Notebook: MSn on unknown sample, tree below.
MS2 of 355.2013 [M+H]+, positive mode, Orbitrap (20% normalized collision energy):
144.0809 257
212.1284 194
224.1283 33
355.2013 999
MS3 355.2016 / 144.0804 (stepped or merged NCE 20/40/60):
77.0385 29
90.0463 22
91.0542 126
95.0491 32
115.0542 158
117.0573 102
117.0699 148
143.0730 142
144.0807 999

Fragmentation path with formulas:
C21H27N2O3+, minus C11H17NO3 gives C10H10N+
FORMULA	C21H26N2O3
CLASS	Alkaloids and derivatives / Yohimbine alkaloids
NP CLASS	Alkaloids > Tryptophan alkaloids > Yohimbine-like alkaloids
SMILES	COC(=O)C1C(O)CCC2CN3CCc4c([nH]c5ccccc45)C3CC21
MAIN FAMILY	Apocynaceae
